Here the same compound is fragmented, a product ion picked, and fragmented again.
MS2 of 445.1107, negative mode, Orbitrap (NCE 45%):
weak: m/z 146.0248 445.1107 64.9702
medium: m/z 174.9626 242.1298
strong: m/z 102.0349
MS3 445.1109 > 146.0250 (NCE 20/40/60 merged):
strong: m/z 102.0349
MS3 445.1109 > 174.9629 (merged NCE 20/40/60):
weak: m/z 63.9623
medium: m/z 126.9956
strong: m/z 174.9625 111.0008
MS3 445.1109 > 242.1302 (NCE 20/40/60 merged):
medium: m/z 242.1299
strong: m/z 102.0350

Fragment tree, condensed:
C21H22ClN4O3S- -(C15H18N4O)-> C6H4ClO2S-
C21H22ClN4O3S- -(C7H6ClNO2S)-> C14H16N3O-
1. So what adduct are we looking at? [M-H]-
2. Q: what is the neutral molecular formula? C21H23ClN4O3S
3. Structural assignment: O=c1c2ccccc2c(CNS(=O)(=O)c2cccc(Cl)c2)nn1CCN1CCCC1
